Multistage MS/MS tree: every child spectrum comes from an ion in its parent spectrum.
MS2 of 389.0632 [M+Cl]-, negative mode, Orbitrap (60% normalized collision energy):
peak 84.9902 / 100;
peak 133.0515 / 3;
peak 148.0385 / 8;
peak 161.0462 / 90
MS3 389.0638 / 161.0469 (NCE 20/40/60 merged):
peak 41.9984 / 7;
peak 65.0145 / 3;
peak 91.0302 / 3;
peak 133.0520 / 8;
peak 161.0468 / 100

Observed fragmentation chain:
C15H13ClF3N4O3-, minus C8H8ClF3O2 gives C7H5N4O-
1. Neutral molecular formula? C15H13F3N4O3
2. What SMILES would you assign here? Cc1noc2ncnc(NC(CO)c3ccccc3OC(F)(F)F)c12
